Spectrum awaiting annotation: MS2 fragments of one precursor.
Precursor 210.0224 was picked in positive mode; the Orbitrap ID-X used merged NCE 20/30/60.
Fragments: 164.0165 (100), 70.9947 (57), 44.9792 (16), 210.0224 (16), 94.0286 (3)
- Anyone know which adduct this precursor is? [M+H]+
- What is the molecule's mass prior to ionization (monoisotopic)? 209.0147
- Looking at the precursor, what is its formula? C9H8NO3S+
- Which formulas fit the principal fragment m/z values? 164.0165 C8H6NOS+
- Looking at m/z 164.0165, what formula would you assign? C8H6NOS+
- What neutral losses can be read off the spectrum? CH2O2 (formic acid (or H2O + CO)) to 164.0165
- Composition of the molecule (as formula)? C9H7NO3S
- Total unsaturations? 7
- Substructures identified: carboxylic acid; furan; thiazole
- Enter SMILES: O=C(O)Cc1csc(-c2ccco2)n1
